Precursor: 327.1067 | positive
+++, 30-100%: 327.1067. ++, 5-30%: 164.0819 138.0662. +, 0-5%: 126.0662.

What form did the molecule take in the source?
[M+H]+
Monoisotopic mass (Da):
326.0991
What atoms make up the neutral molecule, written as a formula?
C14H13F3N4O2
Product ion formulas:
164.0819 C8H10N3O+; 138.0662 C6H8N3O+
Compound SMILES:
Cn1ccnc(N2CC(Oc3ccnc(C(F)(F)F)c3)C2)c1=O
MS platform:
Orbitrap ID-X
Which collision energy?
NCE 20
